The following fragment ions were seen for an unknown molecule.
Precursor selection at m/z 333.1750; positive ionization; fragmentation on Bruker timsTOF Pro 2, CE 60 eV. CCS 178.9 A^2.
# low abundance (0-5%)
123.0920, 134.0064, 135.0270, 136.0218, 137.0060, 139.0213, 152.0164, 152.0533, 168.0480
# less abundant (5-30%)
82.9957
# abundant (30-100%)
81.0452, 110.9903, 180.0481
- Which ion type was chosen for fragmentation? [M+H]+
- Provide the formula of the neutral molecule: C17H24N4OS
- What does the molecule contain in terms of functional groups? amide; tertiary amine; thiophene; imidazole
- Structure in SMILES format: CC(C)n1ccnc1CN1CCCN(C(=O)c2ccsc2)CC1
